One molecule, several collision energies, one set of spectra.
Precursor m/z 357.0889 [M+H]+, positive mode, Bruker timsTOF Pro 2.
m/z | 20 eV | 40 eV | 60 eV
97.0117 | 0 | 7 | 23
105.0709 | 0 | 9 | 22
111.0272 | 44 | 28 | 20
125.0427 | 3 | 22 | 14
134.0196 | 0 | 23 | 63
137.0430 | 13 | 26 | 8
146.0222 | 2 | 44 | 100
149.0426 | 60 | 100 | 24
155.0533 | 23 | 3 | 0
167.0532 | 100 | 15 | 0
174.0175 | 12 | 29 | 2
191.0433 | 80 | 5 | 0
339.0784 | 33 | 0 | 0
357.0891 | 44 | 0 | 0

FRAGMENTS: 339.0784 C16H14F3N2OS+; 191.0433 C7H6F3N2O+; 146.0222 C6H3F3N+
FORMULA: C16H15F3N2O2S
SMILES: CC1(CNC(=O)c2ncccc2C(F)(F)F)OCCc2sccc21
